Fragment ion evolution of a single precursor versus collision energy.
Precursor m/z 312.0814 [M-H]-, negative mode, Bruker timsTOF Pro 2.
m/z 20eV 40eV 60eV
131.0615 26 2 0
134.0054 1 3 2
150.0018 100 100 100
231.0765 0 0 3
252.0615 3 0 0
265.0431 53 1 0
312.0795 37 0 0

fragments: 265.0431 C15H9N2OS-, 150.0018 C7H4NOS-, 131.0615 C8H7N2-
formula: C16H15N3O2S
smiles: CONC(=O)c1ccccc1SCc1cn2ccccc2n1
name: 2-[({imidazo[1,2-a]pyridin-2-yl}methyl)sulfanyl]-N-methoxybenzamide
